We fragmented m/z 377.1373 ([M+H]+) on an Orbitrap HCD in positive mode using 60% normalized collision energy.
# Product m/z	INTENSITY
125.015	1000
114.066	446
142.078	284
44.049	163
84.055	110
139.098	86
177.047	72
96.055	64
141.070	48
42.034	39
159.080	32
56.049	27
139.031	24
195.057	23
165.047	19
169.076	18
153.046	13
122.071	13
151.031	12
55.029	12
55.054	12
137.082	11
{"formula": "C18H21ClN4O3", "fragments": "177.047 C11H10Cl+; 142.078 C11H10+; 141.070 C11H9+; 139.098 C6H11N4+; 125.015 C7H6Cl+; 96.055 C4H6N3+; 84.055 C3H6N3+; 44.049 C2H6N+", "smiles": "Cc1nnc2n1CC(C(=O)O)N(C(=O)CC(C)Cc1ccc(Cl)cc1)C2"}
